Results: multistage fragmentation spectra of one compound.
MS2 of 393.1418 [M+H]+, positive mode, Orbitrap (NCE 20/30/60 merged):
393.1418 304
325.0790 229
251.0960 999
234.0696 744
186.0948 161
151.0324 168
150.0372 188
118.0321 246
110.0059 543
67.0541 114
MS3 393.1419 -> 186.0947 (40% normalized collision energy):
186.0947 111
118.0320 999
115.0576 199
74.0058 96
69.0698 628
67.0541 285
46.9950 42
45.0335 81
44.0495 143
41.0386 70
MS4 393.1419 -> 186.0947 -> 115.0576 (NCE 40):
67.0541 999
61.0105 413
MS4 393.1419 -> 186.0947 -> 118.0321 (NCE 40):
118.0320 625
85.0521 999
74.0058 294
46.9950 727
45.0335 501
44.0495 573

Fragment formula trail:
C18H25N4O2S2+ -(C9H9N3OS)-> C9H16NOS+ -(C3H5NO)-> C6H11S+
C18H25N4O2S2+ -(C9H9N3OS)-> C9H16NOS+ -(C5H8)-> C4H8NOS+
formula	C18H24N4O2S2
smiles	O=C(CSC1CCCC1)NCCn1nc(-c2cccs2)n(C2CC2)c1=O
